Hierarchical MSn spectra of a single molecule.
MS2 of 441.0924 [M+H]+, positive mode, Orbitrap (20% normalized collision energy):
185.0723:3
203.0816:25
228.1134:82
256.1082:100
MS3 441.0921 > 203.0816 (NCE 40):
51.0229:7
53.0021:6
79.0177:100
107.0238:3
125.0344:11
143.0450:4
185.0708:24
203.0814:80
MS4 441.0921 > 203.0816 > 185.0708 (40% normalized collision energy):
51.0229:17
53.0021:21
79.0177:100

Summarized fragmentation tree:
C21H22BrN4O2+ -(C10H11BrN2)-> C11H11N2O2+ -(H2O)-> C11H9N2O+
{"formula": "C21H21BrN4O2", "smiles": "Cc1cc(Br)ccc1NC(=O)CN(C)C(=O)c1cc(Cc2ccccc2)[nH]n1"}
